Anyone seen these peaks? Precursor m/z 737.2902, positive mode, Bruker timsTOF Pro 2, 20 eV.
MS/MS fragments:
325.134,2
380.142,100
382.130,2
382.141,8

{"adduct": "[2M+Na]+", "formula": "C19H23N3O2S"}
